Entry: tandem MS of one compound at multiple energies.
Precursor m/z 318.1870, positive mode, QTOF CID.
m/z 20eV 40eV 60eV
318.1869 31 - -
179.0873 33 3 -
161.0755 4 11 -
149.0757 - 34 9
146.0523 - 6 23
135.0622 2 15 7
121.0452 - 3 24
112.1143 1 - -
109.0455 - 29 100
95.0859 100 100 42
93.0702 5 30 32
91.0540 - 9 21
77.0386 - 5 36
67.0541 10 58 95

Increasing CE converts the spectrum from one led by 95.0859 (C7H11+) to one led by 109.0455 (C7H6F+).
Question: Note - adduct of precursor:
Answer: [M+H]+
Question: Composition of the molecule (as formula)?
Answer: C19H24FNO2
Question: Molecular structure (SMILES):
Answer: O=C(NC(C1CC1)C1CC1)C1(c2cccc(F)c2)CCOCC1
